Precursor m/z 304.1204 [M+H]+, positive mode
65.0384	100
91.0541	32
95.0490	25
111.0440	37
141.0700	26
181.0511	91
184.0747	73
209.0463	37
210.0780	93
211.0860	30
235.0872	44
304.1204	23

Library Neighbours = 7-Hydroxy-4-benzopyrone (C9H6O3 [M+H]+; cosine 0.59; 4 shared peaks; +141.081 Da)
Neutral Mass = 303.1120
Formula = C17H13N5O
Class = Benzenoids > Benzene and substituted derivatives > Diphenylethers
Smiles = Nc1ncnc2n[nH]c(-c3ccc(Oc4ccccc4)cc3)c12
Instrument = Orbitrap ID-X
Collision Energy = 60% (normalized)
